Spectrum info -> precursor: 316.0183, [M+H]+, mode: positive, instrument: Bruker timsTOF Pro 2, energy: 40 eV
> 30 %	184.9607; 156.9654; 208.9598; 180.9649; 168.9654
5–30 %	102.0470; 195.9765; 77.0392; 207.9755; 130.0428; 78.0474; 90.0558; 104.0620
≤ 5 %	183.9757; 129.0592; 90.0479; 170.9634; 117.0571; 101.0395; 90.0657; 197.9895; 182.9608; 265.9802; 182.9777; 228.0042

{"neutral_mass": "315.0106", "formula": "C12H14BrNO4", "fragments": "208.9598 C9H6BrO+, 180.9649 C8H6Br+, 156.9654 C6H6Br+", "diagnostic_ions": "77.0392 = phenyl", "smiles": "O=C(COC)NC(CC(=O)O)c1cccc(Br)c1"}
